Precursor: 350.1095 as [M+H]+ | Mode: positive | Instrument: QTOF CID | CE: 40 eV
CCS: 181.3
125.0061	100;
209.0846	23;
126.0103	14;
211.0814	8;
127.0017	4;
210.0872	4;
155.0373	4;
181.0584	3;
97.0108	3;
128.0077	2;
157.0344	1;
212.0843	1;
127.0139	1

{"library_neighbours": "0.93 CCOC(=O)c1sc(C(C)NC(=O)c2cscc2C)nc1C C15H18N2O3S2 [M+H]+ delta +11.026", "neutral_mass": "349.1016", "candidate_formulas": "C12H23ClF2NO4P (+0.3 ppm), C17H20ClN3OS (+1.9 ppm), C15H16FN5O2S (+3.9 ppm), C14H18ClF2N3O3 (+5.0 ppm), C11H25Cl2N3O3S (+8.2 ppm); 84 CHNOPSFCl formulas within 10 ppm", "formula": "C17H20ClN3OS", "rdbe": "9", "smiles": "Cc1ccc(C(=O)NC2CCN(Cc3ccncc3Cl)CC2)s1", "name": "N-{1-[(3-chloropyridin-4-yl)methyl]piperidin-4-yl}-5-methylthiophene-2-carboxamide"}
